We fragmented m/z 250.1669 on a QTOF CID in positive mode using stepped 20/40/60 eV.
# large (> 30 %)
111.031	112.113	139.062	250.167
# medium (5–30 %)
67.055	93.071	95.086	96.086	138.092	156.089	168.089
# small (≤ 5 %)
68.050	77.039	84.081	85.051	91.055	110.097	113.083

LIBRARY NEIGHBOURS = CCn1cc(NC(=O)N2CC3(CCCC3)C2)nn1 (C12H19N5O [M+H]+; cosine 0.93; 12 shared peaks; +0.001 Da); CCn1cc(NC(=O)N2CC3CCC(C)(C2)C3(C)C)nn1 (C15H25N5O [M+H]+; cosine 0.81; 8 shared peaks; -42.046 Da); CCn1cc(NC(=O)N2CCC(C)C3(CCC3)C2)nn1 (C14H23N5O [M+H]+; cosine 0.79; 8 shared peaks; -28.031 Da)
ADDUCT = [M+H]+
NEUTRAL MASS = 249.1590
CANDIDATE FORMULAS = C9H20FN5O2 (-1.9 ppm), C12H19N5O (+2.7 ppm), C12H27NS2 (+4.5 ppm); 6 CHNOPSFCl formulas within 10 ppm
FORMULA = C12H19N5O
GROUPS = urea, piperidine
SMILES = CCn1cc(NC(=O)N2CCCC3(CC3)C2)nn1
